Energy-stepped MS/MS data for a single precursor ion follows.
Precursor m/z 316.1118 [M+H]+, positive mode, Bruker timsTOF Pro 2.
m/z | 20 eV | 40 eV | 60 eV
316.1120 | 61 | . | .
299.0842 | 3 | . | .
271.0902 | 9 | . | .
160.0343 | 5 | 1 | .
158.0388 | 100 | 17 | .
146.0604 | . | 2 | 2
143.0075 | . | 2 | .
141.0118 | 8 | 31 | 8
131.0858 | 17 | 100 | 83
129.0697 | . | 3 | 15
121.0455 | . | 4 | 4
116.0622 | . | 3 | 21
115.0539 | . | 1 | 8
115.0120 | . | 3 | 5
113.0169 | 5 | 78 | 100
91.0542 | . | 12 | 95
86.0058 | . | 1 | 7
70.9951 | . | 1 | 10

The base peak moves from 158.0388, C5H8N3OS+, at the lowest energy to 113.0169, C4H5N2S+, at the highest.
{"fragments": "158.0388 C5H8N3OS+, 141.0118 C5H5N2OS+, 131.0858 C10H11+, 129.0697 C10H9+, 116.0622 C9H8+, 113.0169 C4H5N2S+, 91.0542 C7H7+", "formula": "C16H17N3O2S", "smiles": "NC(=O)Cc1csc(NC(=O)C2CCCc3ccccc32)n1", "name": "N-[4-(carbamoylmethyl)-1,3-thiazol-2-yl]-1,2,3,4-tetrahydronaphthalene-1-carboxamide"}
